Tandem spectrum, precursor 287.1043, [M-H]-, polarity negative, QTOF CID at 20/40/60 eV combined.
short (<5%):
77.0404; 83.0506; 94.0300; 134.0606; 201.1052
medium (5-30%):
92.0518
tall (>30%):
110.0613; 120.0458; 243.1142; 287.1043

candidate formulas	C15H16N2O4 (+2.0 ppm), C13H18F2N2OS (+2.7 ppm), C18H15F3 (-3.5 ppm); 38 CHNOPSFCl formulas within 10 ppm
formula	C15H16N2O4
fragments	243.1142 C14H15N2O2-, 134.0606 C8H8NO-, 120.0458 C7H6NO-, 110.0613 C6H8NO-, 92.0518 C6H6N-
neutral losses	CO2 (carbon dioxide) to 243.1142
groups	carboxylic acid; amide; benzene ring
smiles	Cc1noc(C)c1CCNC(=O)c1cccc(C(=O)O)c1
name	3-{[2-(3,5-dimethyl-1,2-oxazol-4-yl)ethyl]carbamoyl}benzoic acid
